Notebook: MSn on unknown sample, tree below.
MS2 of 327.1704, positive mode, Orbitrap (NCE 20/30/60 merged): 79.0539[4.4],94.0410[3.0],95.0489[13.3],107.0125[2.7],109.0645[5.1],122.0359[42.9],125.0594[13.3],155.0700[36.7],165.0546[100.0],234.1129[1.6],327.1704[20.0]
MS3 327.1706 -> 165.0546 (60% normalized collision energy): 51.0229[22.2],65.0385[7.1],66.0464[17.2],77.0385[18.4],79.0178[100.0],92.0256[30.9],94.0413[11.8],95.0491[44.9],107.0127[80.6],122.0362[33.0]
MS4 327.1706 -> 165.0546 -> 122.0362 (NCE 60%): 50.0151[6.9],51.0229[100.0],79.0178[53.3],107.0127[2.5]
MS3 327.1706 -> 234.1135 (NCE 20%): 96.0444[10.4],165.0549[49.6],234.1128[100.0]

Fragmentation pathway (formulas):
C19H23N2O3+ -(C10H14N2)-> C9H9O3+ -(C2H3O)-> C7H6O2+
C19H23N2O3+ -(C6H7N)-> C13H16NO3+
ADDUCT	[M+H]+
FORMULA	C19H22N2O3
SMILES	COc1cc(OC)cc(C(=O)N2CCC(Nc3ccccc3)C2)c1
